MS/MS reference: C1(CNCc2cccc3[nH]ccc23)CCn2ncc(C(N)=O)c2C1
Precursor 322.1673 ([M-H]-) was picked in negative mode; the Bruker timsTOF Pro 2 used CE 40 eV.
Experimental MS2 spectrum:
322.1674 52 C18H20N5O-
193.1090 6 C9H13N4O-
176.0829 5 C9H10N3O-
175.0994 3 C9H11N4-
157.0771 7 C10H9N2-
150.1016 4
145.0780 2 C9H9N2-
143.0628 2 C9H7N2-
130.0673 19 C9H8N-
129.0582 100 C9H7N-
116.0506 6 C8H6N-
CCS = 172.7
